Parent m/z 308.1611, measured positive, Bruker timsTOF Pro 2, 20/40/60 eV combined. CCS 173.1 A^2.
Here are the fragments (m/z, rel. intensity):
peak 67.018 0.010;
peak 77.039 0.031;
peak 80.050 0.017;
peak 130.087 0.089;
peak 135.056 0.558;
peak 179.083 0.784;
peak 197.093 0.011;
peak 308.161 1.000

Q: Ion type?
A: [M+H]+
Q: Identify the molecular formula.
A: C15H21N3O4
Q: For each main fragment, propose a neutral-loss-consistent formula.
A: 179.083 C9H11N2O2+, 135.056 C7H7N2O+, 130.087 C6H12NO2+, 77.039 C6H5+
Q: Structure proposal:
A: CC1Cc2c(C(=O)N3CC4(COCCO4)C3)n[nH]c2C(C)O1
